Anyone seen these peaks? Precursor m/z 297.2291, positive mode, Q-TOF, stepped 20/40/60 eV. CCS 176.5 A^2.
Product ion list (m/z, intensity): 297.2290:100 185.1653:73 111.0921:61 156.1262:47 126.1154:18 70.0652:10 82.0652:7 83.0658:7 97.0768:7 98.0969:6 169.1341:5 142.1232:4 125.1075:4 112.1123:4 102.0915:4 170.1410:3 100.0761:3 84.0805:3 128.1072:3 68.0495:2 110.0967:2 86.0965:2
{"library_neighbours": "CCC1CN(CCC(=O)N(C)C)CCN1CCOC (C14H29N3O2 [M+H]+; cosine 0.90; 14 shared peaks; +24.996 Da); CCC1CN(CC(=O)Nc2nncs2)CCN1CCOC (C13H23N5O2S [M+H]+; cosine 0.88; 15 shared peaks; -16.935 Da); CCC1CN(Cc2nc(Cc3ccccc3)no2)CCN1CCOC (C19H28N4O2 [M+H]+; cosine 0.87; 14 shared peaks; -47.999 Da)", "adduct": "[M+H]+", "candidate_formulas": "C12H29FN4O3 (-1.8 ppm), C15H28N4O2 (+2.0 ppm), C10H29ClN8 (+4.9 ppm), C8H25FN10O (+7.2 ppm); 5 CHNOPSFCl formulas within 10 ppm", "formula": "C15H28N4O2", "smiles": "CCCc1nc(CN2CCN(CCOC)C(CC)C2)no1", "name": "2-ethyl-1-(2-methoxyethyl)-4-[(5-propyl-1,2,4-oxadiazol-3-yl)methyl]piperazine"}
